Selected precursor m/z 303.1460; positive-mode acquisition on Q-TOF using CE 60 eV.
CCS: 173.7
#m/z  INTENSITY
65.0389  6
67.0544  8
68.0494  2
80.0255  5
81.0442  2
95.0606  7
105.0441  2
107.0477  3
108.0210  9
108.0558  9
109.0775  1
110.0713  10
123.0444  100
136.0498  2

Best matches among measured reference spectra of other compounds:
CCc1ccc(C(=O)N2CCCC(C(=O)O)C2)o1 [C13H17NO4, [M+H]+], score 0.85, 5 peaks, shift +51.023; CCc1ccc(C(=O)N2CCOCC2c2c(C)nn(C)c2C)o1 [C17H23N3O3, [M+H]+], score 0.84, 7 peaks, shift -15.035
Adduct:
[M+H]+
Neutral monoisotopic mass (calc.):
302.1379
What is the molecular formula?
C15H18N4O3
Structural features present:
amide; lactam; furan; pyrazole
Inferred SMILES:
C1CN(c2cnn(C)c2)C(=O)C1NC(=O)c1ccc(CC)o1
